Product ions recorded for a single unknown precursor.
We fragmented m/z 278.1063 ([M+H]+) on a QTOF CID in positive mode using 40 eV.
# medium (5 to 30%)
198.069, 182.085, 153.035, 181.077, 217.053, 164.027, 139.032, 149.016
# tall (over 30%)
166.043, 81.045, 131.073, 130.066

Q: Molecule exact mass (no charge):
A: 277.0982
Q: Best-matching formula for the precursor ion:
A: C14H17ClN3O+
Q: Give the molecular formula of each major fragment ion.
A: 217.053 C12H10ClN2+, 198.069 C10H13ClNO+, 182.085 C12H10N2+, 166.043 C9H9ClN+, 164.027 C9H7ClN+, 131.073 C9H9N+, 130.066 C9H8N+, 81.045 C4H5N2+
Q: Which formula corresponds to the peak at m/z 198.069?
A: C10H13ClNO+
Q: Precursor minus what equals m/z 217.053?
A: C2H7NO
Q: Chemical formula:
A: C14H16ClN3O
Q: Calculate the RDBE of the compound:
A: 8
Q: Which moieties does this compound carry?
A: tertiary amine; benzene ring; morpholine; pyrazole; aryl chloride
Q: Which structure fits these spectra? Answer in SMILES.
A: [nH]1nccc1CN1CCOC(c2ccc(Cl)cc2)C1
